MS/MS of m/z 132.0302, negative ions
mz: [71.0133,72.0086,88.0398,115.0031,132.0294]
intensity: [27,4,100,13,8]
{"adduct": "[M-H]-", "formula": "C4H7NO4", "rdbe": "2", "class": "Carboxylic acids and derivatives / Amino acids, peptides, and analogues", "np_class": "Amino acids and Peptides / Small peptides / Aminoacids", "smiles": "NC(CC(=O)O)C(=O)O", "name": "L-aspartic acid", "reported_from": "Caenorhabditis elegans, Homo sapiens, Escherichia coli and 20 more", "instrument": "Orbitrap ID-X", "collision_energy": "NCE 30"}
